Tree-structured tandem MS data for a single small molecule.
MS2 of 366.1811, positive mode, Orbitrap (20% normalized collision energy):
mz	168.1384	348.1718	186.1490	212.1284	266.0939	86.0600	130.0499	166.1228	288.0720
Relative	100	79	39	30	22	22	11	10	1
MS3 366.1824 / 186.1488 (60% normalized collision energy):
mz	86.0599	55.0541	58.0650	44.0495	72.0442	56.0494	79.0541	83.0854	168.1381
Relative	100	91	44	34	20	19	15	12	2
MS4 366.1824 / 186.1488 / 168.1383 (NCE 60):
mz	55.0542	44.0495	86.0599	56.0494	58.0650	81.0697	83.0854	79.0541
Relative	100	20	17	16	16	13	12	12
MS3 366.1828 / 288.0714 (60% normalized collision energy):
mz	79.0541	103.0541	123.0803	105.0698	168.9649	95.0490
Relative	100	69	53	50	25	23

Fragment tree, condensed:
C18H25FN3O4+, minus C8H5FN2O2 gives C10H20NO2+, minus H2O gives C10H18NO+
{"adduct": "[M+H]+", "formula": "C18H24FN3O4", "smiles": "NC(=O)c1cc(NC(=O)N2CCOCC2C2CCCCC2O)ccc1F"}
